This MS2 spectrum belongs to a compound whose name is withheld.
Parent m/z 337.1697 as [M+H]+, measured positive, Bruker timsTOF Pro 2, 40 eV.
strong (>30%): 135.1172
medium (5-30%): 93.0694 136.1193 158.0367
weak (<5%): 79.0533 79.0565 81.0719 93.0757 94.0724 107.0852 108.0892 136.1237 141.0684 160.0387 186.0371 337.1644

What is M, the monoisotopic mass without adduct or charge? 336.1620. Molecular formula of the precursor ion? C16H25N4O2S+. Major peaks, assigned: 158.0367 C5H8N3OS+, 135.1172 C10H15+, 93.0694 C7H9+. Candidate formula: C16H24N4O2S. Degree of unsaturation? 7. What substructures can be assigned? amide, thioether. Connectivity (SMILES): CC(Sc1n[nH]c(=O)n1C)C(=O)NC12CC3CC(CC(C3)C1)C2. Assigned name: N-(adamantan-1-yl)-2-[(4-methyl-5-oxo-4,5-dihydro-1H-1,2,4-triazol-3-yl)sulfanyl]propanamide.
